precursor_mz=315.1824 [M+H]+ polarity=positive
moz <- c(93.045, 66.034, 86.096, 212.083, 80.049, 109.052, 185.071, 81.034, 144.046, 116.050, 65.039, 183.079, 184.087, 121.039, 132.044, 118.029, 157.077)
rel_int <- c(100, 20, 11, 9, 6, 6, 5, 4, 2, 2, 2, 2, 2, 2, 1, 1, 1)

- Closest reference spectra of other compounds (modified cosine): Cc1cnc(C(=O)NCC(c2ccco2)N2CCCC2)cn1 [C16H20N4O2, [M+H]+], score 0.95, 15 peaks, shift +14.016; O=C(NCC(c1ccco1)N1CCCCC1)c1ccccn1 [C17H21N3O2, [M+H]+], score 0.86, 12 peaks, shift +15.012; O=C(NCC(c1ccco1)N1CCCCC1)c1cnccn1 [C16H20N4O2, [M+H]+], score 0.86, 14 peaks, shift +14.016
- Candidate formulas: C12H25F3N4S (-0.3 ppm), C8H24FN8O2P (+2.3 ppm), C17H22N4O2 (+2.7 ppm), C14H23F5N2 (-9.6 ppm); 27 CHNOPSFCl formulas within 10 ppm
- From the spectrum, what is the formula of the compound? C17H22N4O2
- Peak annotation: 212.083 C12H10N3O+; 93.045 C5H5N2+; 86.096 C5H12N+; 81.034 C5H5O+; 80.049 C5H6N+; 66.034 C4H4N+
- What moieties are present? amide, tertiary amine, piperidine, furan
- Annotation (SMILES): Cc1cnc(C(=O)NCC(c2ccco2)N2CCCCC2)cn1
- Instrument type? Bruker timsTOF Pro 2
- Which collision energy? 60 eV
- Collision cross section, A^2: 175.1
